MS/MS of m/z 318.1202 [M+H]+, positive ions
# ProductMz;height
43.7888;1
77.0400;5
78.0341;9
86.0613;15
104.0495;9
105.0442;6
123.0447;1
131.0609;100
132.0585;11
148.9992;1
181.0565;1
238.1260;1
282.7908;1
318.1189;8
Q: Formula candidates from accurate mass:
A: C14H15N5O4 (+1.6 ppm), C9H21F2N5OS2 (-8.3 ppm), C16H19ClF3N (-9.1 ppm); 47 CHNOPSFCl formulas within 10 ppm
Q: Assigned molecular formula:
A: C14H15N5O4
Q: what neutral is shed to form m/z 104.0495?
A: C7H10N4O4
Q: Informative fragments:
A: 77.0400 = phenyl
Q: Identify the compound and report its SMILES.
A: O=C(O)C1COCCN1C(=O)Cc1ccc(-n2cnnn2)cc1
Q: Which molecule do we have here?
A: 4-{2-[4-(1H-1,2,3,4-tetrazol-1-yl)phenyl]acetyl}morpholine-3-carboxylic acid
Q: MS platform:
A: Bruker timsTOF Pro 2
Q: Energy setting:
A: 20/40/60 eV combined
Q: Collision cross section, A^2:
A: 205.7
